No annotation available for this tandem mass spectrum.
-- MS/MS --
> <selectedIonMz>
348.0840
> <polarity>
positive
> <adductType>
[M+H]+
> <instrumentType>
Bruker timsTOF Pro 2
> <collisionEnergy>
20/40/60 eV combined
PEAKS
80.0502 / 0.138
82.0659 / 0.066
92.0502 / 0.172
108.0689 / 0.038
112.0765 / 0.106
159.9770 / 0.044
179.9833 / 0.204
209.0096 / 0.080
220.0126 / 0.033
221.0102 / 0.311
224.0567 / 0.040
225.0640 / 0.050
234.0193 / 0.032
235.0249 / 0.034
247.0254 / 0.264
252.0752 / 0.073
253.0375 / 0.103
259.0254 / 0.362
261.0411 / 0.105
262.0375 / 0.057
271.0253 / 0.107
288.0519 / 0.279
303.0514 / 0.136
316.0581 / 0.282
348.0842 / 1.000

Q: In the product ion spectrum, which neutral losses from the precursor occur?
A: CH4O (methanol) to 316.0581
Q: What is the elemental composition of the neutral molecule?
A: C13H13ClF3N5O
Q: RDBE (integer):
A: 8
Q: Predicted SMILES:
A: COC1CN(c2ncc(C(F)(F)F)cc2Cl)CC1c1c[nH]nn1
